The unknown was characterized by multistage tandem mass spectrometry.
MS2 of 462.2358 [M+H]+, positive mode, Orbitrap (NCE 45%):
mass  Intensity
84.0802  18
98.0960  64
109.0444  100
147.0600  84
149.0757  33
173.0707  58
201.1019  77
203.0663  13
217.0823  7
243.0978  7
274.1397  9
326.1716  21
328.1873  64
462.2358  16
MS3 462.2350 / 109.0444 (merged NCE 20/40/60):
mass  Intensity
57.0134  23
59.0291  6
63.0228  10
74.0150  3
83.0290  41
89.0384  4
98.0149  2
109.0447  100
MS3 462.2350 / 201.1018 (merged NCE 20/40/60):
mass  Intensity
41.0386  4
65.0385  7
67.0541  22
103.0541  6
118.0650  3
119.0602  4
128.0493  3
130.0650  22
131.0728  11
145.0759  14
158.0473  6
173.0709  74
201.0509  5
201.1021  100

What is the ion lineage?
C28H30F2N3O+, minus C21H24FN3O gives C7H6F+
C28H30F2N3O+, minus C16H17F2N gives C12H13N2O+
Best-fit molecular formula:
C28H29F2N3O
To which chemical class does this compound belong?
Benzenoids > Benzene and substituted derivatives > Diphenylmethanes
Q: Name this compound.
pimozide
Identify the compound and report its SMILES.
c1cc(C(CCCN2CCC(n3c(=O)[nH]c4ccccc43)CC2)c2ccc(F)cc2)ccc1F
